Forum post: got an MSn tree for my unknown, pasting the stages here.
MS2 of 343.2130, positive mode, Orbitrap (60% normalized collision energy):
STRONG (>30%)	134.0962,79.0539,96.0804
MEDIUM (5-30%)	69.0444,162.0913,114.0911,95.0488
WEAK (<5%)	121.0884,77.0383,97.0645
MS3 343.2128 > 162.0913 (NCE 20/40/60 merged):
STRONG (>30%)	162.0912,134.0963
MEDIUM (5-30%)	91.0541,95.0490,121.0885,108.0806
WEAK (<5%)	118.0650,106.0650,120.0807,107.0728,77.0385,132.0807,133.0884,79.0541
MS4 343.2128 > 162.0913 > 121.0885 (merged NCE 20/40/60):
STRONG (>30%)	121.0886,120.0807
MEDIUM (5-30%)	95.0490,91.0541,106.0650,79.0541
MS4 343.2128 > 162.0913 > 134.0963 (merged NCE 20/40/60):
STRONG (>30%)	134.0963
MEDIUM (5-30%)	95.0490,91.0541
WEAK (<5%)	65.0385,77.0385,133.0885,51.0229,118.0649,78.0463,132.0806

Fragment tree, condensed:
C19H27N4O2+ -(C9H15N3O)-> C10H12NO+ -(C2HO)-> C8H11N+
C19H27N4O2+ -(C9H15N3O)-> C10H12NO+ -(CO)-> C9H12N+
{"adduct": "[M+H]+", "formula": "C19H26N4O2", "name": "rac-3-(2,6-dimethylpyridin-4-yl)-N-[(1R,2R)-2-hydroxy-4-[(1H-pyrazol-1-yl)methyl]cyclopentyl]propanamide", "smiles": "Cc1cc(CCC(=O)NC2CC(Cn3cccn3)CC2O)cc(C)n1"}
